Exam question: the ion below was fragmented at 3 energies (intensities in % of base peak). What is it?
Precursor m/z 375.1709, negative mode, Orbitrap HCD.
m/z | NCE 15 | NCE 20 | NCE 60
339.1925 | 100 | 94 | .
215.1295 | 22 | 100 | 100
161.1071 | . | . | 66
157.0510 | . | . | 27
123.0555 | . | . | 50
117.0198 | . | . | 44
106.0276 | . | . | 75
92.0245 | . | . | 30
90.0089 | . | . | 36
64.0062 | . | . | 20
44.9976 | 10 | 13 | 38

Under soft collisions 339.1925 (C18H23N6O-) leads; under hard collisions 215.1295 (C12H15N4-) leads.
Question: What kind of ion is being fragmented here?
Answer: [M+Cl]-
Question: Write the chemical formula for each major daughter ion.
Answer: 339.1925 C18H23N6O-, 215.1295 C12H15N4-, 117.0198 C5HN4-, 106.0276 C4H2N4-, 92.0245 C4H2N3-, 90.0089 C4N3-
Question: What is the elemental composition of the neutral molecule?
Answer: C18H24N6O
Question: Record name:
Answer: N-[1-(4,6-dimethylpyrimidin-2-yl)-4-cyanopyrazol-5-yl]-2-propylpentanamide
Question: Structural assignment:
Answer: CCCC(CCC)C(=O)Nc1c(C#N)cnn1-c1nc(C)cc(C)n1
